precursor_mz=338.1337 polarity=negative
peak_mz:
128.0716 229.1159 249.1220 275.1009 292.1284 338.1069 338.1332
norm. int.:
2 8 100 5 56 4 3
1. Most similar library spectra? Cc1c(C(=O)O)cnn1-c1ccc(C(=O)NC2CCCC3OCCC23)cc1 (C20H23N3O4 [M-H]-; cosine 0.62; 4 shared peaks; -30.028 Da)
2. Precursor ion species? [M+HCOO]-
3. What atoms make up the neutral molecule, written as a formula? C12H18F3N3O2
4. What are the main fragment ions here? 292.1284 C12H17F3N3O2-; 275.1009 C12H14F3N2O2-; 249.1220 C11H16F3N2O-; 229.1159 C11H15F2N2O-
5. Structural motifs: amide; urea; trifluoromethyl
6. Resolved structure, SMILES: NC(=O)NC1(C(=O)NC2CCC(C(F)(F)F)CC2)CC1
7. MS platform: Bruker timsTOF Pro 2
8. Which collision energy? 20 eV
9. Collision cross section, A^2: 174.2
